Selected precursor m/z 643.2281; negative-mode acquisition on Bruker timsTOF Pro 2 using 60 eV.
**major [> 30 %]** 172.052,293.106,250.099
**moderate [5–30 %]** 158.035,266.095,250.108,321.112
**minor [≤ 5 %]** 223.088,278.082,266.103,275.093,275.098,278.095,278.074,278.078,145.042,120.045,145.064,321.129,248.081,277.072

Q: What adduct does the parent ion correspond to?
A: [2M-H]-
Q: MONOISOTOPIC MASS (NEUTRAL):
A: 322.1178
Q: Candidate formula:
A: C16H14N6O2
Q: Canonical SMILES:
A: Cc1ccc(NC(=O)c2cccc(C(N)=O)c2)cc1-n1cnnn1
